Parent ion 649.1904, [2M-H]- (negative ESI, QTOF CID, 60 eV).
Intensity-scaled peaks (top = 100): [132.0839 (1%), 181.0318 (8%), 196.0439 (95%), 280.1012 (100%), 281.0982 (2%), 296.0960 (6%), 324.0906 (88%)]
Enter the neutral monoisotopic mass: 325.0984. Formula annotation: C15H19NO5S. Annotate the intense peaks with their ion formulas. 324.0906 C15H18NO5S-, 296.0960 C14H18NO4S-, 280.1012 C14H18NO3S-, 196.0439 C9H10NO2S-, 181.0318 C9H9O2S-. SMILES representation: C1CCN(S(=O)(=O)c2ccc3c(c2)CCC3)CC1(O)C(=O)O.
